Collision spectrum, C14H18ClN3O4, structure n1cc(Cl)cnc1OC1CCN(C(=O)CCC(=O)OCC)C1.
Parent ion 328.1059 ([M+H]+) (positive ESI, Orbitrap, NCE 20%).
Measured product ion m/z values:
# STRONG (above 30% of base peak)
282.0642 [C12H13ClN3O3+]
# MEDIUM (5-30%)
152.0705 [C8H10NO2+]	70.0650 [C4H8N+]	129.0545 [C6H9O3+]	200.0585 [C8H11ClN3O+]	328.1057 [C14H19ClN3O4+]
# WEAK (below 5%)
101.0232 [C4H5O3+]
